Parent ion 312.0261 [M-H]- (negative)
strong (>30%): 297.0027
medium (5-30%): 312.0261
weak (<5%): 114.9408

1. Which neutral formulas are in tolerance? C12H7ClF3N5 (-2.7 ppm), C15H11N3OS2 (-3.1 ppm), C9H16ClF4NS2 (-4.8 ppm); 37 CHNOPSFCl formulas within 5 ppm
2. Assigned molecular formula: C15H11N3OS2
3. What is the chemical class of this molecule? Organoheterocyclic compounds / Benzothiazoles
4. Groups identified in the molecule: methoxy, benzene ring, thiazole
5. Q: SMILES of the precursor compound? COc1ccc2nc(Nc3nc4ccccc4s3)sc2c1
6. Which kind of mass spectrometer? Orbitrap ID-X
7. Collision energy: NCE 30%
